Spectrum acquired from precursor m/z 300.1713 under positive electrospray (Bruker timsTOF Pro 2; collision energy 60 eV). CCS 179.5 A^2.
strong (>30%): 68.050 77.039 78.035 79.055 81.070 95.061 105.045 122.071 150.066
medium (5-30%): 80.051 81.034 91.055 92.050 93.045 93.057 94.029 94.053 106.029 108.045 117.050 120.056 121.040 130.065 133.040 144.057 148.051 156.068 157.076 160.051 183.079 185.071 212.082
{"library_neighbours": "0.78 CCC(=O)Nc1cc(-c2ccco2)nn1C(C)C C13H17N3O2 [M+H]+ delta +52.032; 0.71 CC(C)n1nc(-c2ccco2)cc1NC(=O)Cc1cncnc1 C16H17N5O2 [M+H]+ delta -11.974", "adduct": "[M+H]+", "candidate_formulas": "C10H21N9S (-0.1 ppm), C8H23FN7O2P (+1.8 ppm), C17H21N3O2 (+2.2 ppm), C11H26ClN3O4 (+9.5 ppm); 22 CHNOPSFCl formulas within 10 ppm", "formula": "C17H21N3O2", "precursor_ion": "C17H22N3O2+", "fragments": "150.066 C7H8N3O+, 122.071 C6H8N3+, 105.045 C6H5N2+, 79.055 C6H7+, 68.050 C4H6N+", "smiles": "CC(C)n1nc(-c2ccco2)cc1NC(=O)C1CC12CCC2"}
